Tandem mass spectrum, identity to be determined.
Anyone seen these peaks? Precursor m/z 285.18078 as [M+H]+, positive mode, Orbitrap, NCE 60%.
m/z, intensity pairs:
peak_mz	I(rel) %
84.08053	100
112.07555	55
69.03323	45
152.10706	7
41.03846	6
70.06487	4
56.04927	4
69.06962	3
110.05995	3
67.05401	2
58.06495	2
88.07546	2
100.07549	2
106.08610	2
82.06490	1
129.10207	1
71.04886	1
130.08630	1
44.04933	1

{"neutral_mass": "284.1736", "precursor_ion": "C14H25N2O4+", "fragments": "112.07555 C6H10NO+, 84.08053 C5H10N+, 69.03323 C4H5O+", "formula": "C14H24N2O4", "rdbe": "4", "smiles": "CC(O)(CO)CNC(=O)C1CCCN(C(=O)C2CC2)C1"}
